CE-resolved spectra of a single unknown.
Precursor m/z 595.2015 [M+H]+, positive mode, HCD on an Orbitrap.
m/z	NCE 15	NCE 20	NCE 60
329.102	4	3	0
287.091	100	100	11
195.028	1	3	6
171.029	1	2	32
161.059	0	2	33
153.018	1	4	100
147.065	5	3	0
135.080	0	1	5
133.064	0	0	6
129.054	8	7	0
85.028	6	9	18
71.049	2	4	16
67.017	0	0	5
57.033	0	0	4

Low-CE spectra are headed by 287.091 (C16H15O5+); high-CE spectra are headed by 153.018 (C7H5O4+).
Q: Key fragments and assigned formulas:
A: 287.091 C16H15O5+, 171.029 C7H7O5+, 161.059 C10H9O2+, 153.018 C7H5O4+, 85.028 C4H5O2+, 71.049 C4H7O+
Q: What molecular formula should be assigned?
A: C28H34O14
Q: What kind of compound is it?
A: Phenylpropanoids and polyketides > Flavonoids
Q: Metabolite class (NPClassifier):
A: Shikimates and Phenylpropanoids / Flavonoids
Q: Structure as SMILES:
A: COc1ccc(C2CC(=O)c3c(O)cc(OC4OC(CO)C(O)C(O)C4OC4OC(C)C(O)C(O)C4O)cc3O2)cc1
Q: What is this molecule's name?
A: Poncirin
